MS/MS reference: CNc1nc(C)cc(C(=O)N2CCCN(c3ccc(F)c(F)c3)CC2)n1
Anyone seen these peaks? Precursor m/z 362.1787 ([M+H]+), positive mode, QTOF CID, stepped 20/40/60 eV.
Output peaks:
<peak_mz>81.046 95.061 122.072 124.088 142.047 179.094 193.109 207.125 210.097 362.180</peak_mz>
<rel_int>5 14 22 18 2 6 3 7 2 100</rel_int>
<ann>"" "" "" "" "C7H6F2N+" "C8H11N4O+" "C9H13N4O+" "C10H15N4O+" "C11H12F2N2+" "C18H22F2N5O+"</ann>
